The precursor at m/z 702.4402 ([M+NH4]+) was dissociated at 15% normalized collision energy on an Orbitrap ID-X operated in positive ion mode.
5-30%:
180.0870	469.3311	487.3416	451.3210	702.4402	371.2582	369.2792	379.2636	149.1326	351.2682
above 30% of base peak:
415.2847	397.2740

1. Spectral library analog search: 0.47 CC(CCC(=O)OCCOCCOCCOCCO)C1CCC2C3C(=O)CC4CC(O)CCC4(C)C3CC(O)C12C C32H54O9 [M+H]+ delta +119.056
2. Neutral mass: 684.4085
3. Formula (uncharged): C36H60O12
4. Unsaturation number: 7
5. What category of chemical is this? Lipids and lipid-like molecules > Prenol lipids > Terpene glycosides
6. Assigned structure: CC(CC(O)C(O)C(C)(C)O)C1CCC2(C)C3CCC4C(C)(C(=O)OC5OC(CO)C(O)C(O)C5O)C(O)CC(O)C45CC35CCC12C
